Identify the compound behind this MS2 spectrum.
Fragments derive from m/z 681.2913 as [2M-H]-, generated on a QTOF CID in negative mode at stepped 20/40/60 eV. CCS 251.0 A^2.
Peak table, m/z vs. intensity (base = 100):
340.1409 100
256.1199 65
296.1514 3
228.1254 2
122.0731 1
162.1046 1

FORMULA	C17H19N5O3
SMILES	O=C(O)c1ccc(C(=O)N2CCCC(c3nncn3C3CC3)C2)nc1
